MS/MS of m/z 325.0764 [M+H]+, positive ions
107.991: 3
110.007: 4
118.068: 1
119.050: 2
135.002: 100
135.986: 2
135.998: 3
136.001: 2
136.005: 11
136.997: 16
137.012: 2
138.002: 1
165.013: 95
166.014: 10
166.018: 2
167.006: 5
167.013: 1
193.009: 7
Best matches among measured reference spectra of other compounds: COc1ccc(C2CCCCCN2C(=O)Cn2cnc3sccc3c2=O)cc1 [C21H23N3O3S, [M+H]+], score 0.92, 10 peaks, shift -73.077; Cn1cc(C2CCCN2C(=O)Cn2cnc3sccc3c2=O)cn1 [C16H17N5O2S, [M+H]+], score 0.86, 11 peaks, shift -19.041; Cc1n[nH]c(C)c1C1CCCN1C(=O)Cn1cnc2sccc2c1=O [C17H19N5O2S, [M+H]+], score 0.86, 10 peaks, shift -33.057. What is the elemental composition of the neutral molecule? C16H12N4O2S. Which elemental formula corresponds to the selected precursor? C16H13N4O2S+. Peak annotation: 165.013 C7H5N2OS+, 135.002 C6H3N2S+. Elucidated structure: Cc1ccc(-c2noc(Cn3cnc4sccc4c3=O)n2)cc1. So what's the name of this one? 3-{[3-(4-methylphenyl)-1,2,4-oxadiazol-5-yl]methyl}-3H,4H-thieno[2,3-d]pyrimidin-4-one. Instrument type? Bruker timsTOF Pro 2. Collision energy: 40 eV. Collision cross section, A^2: 174.7.
